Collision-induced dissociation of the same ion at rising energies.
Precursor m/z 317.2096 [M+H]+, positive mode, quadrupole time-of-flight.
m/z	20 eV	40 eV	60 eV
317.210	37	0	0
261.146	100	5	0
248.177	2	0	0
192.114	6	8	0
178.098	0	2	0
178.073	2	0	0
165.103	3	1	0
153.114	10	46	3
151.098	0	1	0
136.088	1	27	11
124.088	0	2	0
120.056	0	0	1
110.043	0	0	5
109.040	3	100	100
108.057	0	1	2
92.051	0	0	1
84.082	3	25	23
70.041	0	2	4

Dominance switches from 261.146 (C12H17N6O+) to 109.040 (C5H5N2O+) across the collision energy range.
{"fragments": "261.146 C12H17N6O+; 153.114 C7H13N4+; 136.088 C7H10N3+; 109.040 C5H5N2O+; 84.082 C5H10N+", "formula": "C16H24N6O", "smiles": "Cc1cc(C(=O)N2CCCCC2c2nc[nH]n2)nn1C(C)(C)C"}
